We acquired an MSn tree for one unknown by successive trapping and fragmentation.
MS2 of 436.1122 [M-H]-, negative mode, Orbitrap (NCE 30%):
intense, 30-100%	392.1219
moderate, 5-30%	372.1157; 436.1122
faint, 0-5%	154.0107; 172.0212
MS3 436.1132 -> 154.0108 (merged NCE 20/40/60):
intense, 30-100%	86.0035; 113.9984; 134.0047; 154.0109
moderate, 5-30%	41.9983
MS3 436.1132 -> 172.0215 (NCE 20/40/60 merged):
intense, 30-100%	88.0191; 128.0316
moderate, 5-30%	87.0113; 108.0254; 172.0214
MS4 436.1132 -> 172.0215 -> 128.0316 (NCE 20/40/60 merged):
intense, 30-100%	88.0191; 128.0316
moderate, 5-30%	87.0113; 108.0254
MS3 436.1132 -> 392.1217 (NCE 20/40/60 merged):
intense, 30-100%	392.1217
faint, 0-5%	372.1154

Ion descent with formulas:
C22H21ClF2NO4- -(C15H19ClO3)-> C7H2F2NO-
C22H21ClF2NO4- -(C15H17ClO2)-> C7H4F2NO2- -(CO2)-> C6H4F2N-
C22H21ClF2NO4- -(CO2)-> C21H21ClF2NO2-
Formula: C22H22ClF2NO4
Class: Anilides
Smiles: CC1(C)CCC(C)(C)c2c1cc(C(=O)Nc1cc(F)c(C(=O)O)c(F)c1)c(O)c2Cl
